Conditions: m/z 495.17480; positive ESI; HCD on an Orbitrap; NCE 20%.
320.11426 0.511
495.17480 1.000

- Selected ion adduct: [M+H]+
- Write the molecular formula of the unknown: C25H21F3N6O2
- Formula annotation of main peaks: 320.11426 C17H14N5O2+
- What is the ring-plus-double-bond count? 17
- Give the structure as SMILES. COc1ccc(-c2cc3c4nnc(CCC(=O)NCc5ccccc5C(F)(F)F)n4ccn3n2)cc1
